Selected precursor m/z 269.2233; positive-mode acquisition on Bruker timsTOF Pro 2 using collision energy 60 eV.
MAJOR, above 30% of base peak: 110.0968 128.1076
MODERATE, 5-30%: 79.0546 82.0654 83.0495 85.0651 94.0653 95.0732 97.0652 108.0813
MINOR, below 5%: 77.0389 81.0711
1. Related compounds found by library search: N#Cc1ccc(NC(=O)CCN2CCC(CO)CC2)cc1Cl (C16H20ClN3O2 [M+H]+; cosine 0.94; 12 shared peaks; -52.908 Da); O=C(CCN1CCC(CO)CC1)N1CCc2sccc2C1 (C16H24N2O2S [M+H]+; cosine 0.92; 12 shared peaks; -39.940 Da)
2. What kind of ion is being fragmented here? [M+H]+
3. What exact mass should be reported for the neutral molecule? 268.2151
4. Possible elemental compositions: C15H28N2O2 (+3.5 ppm), C8H25FN8O (+9.3 ppm), C10H26F2N6 (-10.0 ppm)
5. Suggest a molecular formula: C15H28N2O2
6. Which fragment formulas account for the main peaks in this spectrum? 128.1076 C7H14NO+, 110.0968 C7H12N+, 108.0813 C7H10N+, 95.0732 C6H9N+, 94.0653 C6H8N+, 85.0651 C5H9O+, 83.0495 C5H7O+, 82.0654 C5H8N+
7. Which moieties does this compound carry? amide; alcohol; tertiary amine; piperidine; long alkyl chain
8. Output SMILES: C1CC(CO)CCN1CC(=O)N1CCCCCCC1
9. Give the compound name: 1-(azocan-1-yl)-2-[4-(hydroxymethyl)piperidin-1-yl]ethan-1-one
